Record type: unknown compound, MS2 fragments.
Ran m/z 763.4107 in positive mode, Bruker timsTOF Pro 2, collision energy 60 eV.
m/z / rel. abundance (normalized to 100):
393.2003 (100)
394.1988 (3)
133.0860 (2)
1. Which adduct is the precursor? [2M+Na]+
2. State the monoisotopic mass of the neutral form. 370.2117
3. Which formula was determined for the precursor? C38H52N12NaO4+
4. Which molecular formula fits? C19H26N6O2
5. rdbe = 10
6. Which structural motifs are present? amide; methoxy; secondary amine; pyridine; pyrrolidine; pyrimidine
7. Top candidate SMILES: CNC(=O)c1nc(C)c(C)c(N2CCC(NCc3cncc(OC)c3)C2)n1
